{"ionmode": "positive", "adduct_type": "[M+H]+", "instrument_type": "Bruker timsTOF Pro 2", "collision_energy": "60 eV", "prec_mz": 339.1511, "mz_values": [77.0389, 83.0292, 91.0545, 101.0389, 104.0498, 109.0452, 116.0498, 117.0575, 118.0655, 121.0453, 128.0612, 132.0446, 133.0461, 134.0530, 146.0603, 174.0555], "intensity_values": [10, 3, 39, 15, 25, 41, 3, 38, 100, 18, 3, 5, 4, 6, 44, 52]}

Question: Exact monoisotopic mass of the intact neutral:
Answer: 338.1431
Question: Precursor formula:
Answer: C20H20FN2O2+
Question: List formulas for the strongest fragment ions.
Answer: 174.0555 C10H8NO2+; 146.0603 C9H8NO+; 118.0655 C8H8N+
Question: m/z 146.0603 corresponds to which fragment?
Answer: C9H8NO+
Question: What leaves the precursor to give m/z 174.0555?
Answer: C10H12FN
Question: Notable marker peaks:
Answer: 109.0452 = fluorobenzyl; 91.0545 = benzyl/tropylium; 77.0389 = phenyl
Question: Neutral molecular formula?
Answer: C20H19FN2O2
Question: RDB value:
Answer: 12
Question: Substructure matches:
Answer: amide; lactam; benzene ring; aryl fluoride
Question: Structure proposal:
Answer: O=C1CCc2cc(C(=O)NCC3(c4ccc(F)cc4)CC3)ccc2N1
